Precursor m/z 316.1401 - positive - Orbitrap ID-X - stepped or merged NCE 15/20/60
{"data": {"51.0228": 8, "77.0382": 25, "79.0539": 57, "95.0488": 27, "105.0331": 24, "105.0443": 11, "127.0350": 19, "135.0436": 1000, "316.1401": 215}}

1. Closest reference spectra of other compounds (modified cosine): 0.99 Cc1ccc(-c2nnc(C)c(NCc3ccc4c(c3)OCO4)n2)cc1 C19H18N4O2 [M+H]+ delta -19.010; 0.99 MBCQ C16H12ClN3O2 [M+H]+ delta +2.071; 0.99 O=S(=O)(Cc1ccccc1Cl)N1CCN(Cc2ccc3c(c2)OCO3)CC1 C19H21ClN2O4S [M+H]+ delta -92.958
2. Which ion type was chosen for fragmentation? [M+H]+
3. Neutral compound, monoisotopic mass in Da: 315.1331
4. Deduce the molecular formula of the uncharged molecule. C15H17N5O3
5. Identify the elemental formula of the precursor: C15H18N5O3+
6. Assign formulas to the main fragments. 135.0436 C8H7O2+, 79.0539 C6H7+
7. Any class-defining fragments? 135.0436 = methylenedioxybenzyl or methoxybenzoyl; 77.0382 = phenyl
8. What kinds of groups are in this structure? tertiary amine; benzene ring; piperazine
9. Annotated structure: O=c1nc(N2CCN(Cc3ccc4c(c3)OCO4)CC2)cn[nH]1
